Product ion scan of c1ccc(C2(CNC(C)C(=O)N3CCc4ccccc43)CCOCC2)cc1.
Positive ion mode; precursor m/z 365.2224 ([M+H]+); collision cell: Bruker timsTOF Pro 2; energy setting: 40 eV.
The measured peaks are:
91.0546 621; 105.0341 21
105.0702 51; 115.0545 74
117.0702 60; 120.0812 132
128.0623 59; 129.0701 946
131.0859 269; 142.0779 94
143.0855 91; 145.1016 165
147.0806 37; 148.0764 58
155.0859 86; 157.1015 400
173.0965 404; 174.1276 34
200.1439 20; 218.1542 1000
